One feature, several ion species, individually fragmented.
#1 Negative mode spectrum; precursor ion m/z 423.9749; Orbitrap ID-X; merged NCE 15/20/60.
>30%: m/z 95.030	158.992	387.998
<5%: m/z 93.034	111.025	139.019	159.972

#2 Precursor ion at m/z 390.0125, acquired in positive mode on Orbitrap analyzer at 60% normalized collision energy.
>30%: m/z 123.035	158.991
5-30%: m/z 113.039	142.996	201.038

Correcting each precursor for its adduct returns 389.0055 from 423.9749 as [M+Cl]-; 389.0052 from 390.0125 as [M+H]+.
- Best-fit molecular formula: C16H14Cl2FNO3S
- Interpreted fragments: from the [M+H]+ precursor, 201.038 C9H10FO2S+; 158.991 C6H4FO2S+; 142.996 C6H4FOS+; 123.035 C3H9NO2S+
- SMILES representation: O=C(CCCS(=O)(=O)c1ccc(F)cc1)Nc1cccc(Cl)c1Cl
